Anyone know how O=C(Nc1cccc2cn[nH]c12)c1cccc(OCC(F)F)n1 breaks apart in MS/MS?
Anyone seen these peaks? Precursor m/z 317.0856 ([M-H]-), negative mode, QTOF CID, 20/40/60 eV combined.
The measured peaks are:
317.086 100 C15H11F2N4O2-
158.036 77 C8H4N3O-
169.085 8
277.070 7 C15H9N4O2-
138.036 6 C7H5FNO-
277.078 5
234.070 4
115.029 3 C7H3N2-
Collision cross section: 179.2
